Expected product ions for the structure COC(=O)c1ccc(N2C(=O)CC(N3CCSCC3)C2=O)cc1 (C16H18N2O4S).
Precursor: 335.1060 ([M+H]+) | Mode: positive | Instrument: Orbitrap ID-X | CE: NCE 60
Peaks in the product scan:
72.044   59 "C3H6NO+"; 74.006   45 "C2H4NS+"; 87.026   47 "C4H7S+"; 102.037   100 "C4H8NS+"; 114.037   48 "C5H8NS+"; 130.068   61 "C6H12NS+"; 142.032   66 "C6H8NOS+"; 162.055   46 "C9H8NO2+"
